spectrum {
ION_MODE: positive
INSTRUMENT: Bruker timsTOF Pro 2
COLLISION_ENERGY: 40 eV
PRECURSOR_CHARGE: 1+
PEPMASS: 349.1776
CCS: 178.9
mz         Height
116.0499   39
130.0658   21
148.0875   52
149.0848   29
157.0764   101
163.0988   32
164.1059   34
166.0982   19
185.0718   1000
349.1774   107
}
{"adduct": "[M+H]+", "formula": "C19H20N6O", "smiles": "CNc1cc2c(nn1)CCN(C(=O)c1ccc(-n3nccc3C)cc1)C2"}
